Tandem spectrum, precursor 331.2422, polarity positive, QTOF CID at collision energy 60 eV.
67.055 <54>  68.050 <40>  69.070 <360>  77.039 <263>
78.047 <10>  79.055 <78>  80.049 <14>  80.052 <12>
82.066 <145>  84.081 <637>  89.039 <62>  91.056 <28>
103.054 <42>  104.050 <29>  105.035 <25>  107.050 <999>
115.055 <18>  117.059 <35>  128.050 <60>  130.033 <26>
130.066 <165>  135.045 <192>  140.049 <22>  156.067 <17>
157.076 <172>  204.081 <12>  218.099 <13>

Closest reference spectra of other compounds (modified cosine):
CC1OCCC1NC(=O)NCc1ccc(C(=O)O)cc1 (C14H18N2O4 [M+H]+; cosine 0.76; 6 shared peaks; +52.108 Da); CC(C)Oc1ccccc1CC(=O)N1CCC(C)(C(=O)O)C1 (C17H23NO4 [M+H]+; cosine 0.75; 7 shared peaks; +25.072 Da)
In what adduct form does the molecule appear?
[M+H]+
Monoisotopic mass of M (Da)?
330.2341
What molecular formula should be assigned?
C17H34N2O2S
Main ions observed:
84.081 C5H10N+, 82.066 C5H8N+, 79.055 C6H7+, 77.039 C6H5+, 69.070 C5H9+
SMILES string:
CC(C)CS(=O)(=O)N1CCC(NC(C)C2CCCCC2)CC1
